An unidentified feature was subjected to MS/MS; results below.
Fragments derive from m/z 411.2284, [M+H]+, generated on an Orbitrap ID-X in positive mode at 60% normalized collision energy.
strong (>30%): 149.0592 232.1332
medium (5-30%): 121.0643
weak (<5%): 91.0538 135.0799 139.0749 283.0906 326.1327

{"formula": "C24H30N2O4", "name": "4-{[1-(4-METHOXY-2-METHYLBENZOYL)PYRROLIDIN-2-YL]METHOXY}-N-(PROPAN-2-YL)BENZAMIDE", "smiles": "COc1ccc(C(=O)N2CCCC2COc2ccc(C(=O)NC(C)C)cc2)c(C)c1"}
